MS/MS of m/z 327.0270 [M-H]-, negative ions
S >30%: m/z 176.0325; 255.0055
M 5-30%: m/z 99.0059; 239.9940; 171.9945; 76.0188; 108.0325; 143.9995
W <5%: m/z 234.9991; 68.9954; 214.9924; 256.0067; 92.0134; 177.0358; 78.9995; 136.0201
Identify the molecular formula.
C10H11F3N2O5S
Compute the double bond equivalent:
5
Structural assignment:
c1cc(S(=O)(=O)NC(C)C(=O)O)cnc1OCC(F)(F)F
Which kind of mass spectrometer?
Bruker timsTOF Pro 2
Which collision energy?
40 eV
CCS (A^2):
167.6
